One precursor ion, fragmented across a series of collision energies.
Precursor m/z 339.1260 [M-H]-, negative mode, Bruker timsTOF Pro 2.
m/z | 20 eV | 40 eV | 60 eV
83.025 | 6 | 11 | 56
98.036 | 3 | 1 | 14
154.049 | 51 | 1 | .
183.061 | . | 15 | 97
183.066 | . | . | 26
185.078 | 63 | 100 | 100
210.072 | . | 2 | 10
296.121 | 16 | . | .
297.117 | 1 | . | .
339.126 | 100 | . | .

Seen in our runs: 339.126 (C18H16FN4O2-) tops the low-energy scan, 185.078 (C13H10F-) tops the high-energy scan.
What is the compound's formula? C18H17FN4O2. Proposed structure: Cc1nc(CNC(=O)NC(c2ccccc2)c2cccc(F)c2)no1. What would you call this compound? 1-[(3-fluorophenyl)(phenyl)methyl]-3-[(5-methyl-1,2,4-oxadiazol-3-yl)methyl]urea.
